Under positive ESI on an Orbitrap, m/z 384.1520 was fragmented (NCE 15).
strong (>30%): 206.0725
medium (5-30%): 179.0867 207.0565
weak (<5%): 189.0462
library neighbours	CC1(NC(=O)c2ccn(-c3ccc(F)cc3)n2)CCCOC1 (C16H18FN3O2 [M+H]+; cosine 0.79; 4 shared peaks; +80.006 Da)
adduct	[M+H]+
candidate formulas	C14H24F6NO2P (-0.4 ppm), C21H19F2N3O2 (+0.5 ppm), C26H22ClN (+1.7 ppm), C9H22F4N7O3P (-2.8 ppm); 51 CHNOPSFCl formulas within 5 ppm
formula	C21H19F2N3O2
fragments	206.0725 C10H9FN3O+; 189.0462 C10H6FN2O+; 179.0867 C11H12FO+
smiles	N(C(=O)c1ccn(-c2ccccc2F)n1)C1(c2ccc(F)cc2)CCOCC1
